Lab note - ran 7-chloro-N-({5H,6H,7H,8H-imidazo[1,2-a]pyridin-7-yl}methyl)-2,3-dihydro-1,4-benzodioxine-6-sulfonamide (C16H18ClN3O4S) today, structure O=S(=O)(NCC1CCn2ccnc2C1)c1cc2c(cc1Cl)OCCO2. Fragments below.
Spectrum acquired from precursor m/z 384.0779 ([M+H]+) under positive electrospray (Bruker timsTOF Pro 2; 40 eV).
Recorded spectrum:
# m/z | Height
83.0608 | 5
121.0766 | 31
135.0921 | 6
150.1031 | 6
169.0057 | 16
185.0011 | 5
216.9735 | 2
232.9679 | 2
328.0529 | 7
384.0786 | 100
